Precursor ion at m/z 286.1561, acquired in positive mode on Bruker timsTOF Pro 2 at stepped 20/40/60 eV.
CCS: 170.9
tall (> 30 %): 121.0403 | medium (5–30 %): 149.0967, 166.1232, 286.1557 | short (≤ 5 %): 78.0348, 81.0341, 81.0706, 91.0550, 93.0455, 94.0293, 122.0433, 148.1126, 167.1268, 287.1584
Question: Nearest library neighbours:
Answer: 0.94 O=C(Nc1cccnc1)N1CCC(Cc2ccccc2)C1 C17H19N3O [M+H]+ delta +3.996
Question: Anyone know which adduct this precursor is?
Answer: [M+H]+
Question: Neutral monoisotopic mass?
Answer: 285.1477
Question: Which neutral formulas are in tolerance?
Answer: C9H19N9S (+1.4 ppm), C15H24ClNO2 (-2.6 ppm), C16H19N3O2 (+3.8 ppm), C11H25FNO4P (-6.0 ppm), C11H20ClN7 (+6.8 ppm); 21 CHNOPSFCl formulas within 10 ppm
Question: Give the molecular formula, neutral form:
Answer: C16H19N3O2
Question: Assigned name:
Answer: 2-(furan-2-yl)-4-methyl-N-(pyridin-3-yl)piperidine-1-carboxamide
Question: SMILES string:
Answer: CC1CCN(C(=O)Nc2cccnc2)C(c2ccco2)C1
